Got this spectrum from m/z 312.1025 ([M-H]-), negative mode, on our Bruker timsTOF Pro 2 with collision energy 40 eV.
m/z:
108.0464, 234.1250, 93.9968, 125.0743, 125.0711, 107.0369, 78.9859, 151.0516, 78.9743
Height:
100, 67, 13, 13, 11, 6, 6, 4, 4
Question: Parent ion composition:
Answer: C13H18N3O4S-
Question: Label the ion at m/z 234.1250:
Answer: C12H16N3O2-
Question: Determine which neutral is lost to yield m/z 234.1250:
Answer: CH2O2S
Question: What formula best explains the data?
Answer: C13H19N3O4S
Question: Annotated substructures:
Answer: amide; sulfonamide; pyridine; piperidine
Question: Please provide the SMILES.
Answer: Cn1cc(C(=O)NC2CCCN(S(C)(=O)=O)C2)ccc1=O
